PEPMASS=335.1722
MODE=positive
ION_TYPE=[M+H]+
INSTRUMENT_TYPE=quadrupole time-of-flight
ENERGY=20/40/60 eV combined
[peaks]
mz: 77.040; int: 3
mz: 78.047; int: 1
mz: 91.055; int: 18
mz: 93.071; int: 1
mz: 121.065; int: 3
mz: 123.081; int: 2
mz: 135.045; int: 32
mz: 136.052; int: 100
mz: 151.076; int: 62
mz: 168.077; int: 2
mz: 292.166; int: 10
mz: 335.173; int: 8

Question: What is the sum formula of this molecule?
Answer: C16H22N4O4
Question: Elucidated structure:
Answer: COCCn1ccc(NC(=O)NCc2cccc(OC)c2OC)n1
